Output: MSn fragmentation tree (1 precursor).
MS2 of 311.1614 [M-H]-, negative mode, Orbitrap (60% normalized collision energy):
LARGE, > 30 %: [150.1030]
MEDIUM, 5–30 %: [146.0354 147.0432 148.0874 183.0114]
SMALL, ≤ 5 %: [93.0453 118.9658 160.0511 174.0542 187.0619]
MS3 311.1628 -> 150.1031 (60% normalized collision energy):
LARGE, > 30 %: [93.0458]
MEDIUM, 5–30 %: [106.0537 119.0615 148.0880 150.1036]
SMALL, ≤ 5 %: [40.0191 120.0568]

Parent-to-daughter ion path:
C16H19N6O- -(C8H7N3O)-> C8H12N3-
1. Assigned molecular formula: C16H20N6O
2. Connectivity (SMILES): COc1ccc2[nH]c(CN3CCC(c4ncc[nH]4)CC3)nc2n1
